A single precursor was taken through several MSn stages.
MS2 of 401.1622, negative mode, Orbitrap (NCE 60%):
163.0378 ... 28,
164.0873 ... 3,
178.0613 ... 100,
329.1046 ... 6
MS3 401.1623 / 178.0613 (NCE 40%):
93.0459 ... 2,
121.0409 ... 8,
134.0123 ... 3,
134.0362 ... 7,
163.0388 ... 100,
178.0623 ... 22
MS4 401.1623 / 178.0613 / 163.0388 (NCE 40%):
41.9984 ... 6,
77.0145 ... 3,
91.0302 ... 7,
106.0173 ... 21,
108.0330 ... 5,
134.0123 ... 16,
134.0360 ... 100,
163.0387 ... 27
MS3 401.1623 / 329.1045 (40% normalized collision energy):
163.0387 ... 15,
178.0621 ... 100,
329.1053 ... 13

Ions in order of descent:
C20H22FN4O4-, minus C12H14FNO2 gives C8H8N3O2-, minus CH3 gives C7H5N3O2-
C20H22FN4O4-, minus CH9FO2 gives C19H13N4O2-
Question: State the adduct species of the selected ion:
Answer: [M-H]-
Question: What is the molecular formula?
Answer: C20H23FN4O4
Question: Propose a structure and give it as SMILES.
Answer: C(CCOC)n1c(C(=O)Nc2ccc(C)c(F)c2)cc2c(=O)n(C)c(=O)n(C)c21
